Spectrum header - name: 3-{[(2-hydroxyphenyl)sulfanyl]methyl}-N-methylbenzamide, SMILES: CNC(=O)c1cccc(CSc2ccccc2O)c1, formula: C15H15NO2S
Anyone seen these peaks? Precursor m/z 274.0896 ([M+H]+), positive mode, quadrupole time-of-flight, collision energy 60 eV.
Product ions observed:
- 77.040 ... 0.17
- 79.055 ... 0.06
- 80.051 ... 0.04
- 89.039 ... 0.24
- 90.047 ... 0.29
- 91.055 ... 1.00
- 92.050 ... 0.05
- 93.059 ... 0.07
- 104.050 ... 0.05
- 105.057 ... 0.07
- 118.042 ... 0.04
- 118.066 ... 0.08
- 119.050 ... 0.20
- 119.073 ... 0.03
- 120.081 ... 0.24
- 148.076 ... 0.04
CCS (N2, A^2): 155.9
